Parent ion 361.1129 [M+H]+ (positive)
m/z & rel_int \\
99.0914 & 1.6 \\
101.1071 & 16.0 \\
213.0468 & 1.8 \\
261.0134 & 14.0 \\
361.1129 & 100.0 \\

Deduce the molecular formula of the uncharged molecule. C19H21ClN2OS. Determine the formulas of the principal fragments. 261.0134 C14H10ClOS+, 101.1071 C5H13N2+. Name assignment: 1-(8-chloro-5-oxido-10,11-dihydrodibenzo[b,f]thiepin-10-yl)-4-methylpiperazine. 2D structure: CN1CCN(C2Cc3ccccc3[S+]([O-])c3ccc(Cl)cc32)CC1. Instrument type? Orbitrap ID-X. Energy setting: NCE 20.
